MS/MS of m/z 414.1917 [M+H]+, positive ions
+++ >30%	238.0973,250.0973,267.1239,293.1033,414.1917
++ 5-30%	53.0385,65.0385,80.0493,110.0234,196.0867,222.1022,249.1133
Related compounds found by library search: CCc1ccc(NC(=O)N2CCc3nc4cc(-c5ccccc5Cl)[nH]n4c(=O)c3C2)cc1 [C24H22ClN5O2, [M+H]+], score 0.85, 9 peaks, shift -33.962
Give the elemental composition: C24H23N5O2
Fragment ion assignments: 293.1033 C16H13N4O2+, 267.1239 C15H15N4O+, 250.0973 C15H12N3O+, 238.0973 C14H12N3O+, 222.1022 C14H12N3+
Structure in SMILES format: CCc1cccc(NC(=O)N2CCc3nc4cc(-c5ccccc5)[nH]n4c(=O)c3C2)c1
Instrument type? Orbitrap ID-X, MSn scans merged into one pseudo-MS2
Energy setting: merged NCE 20/30/40/60
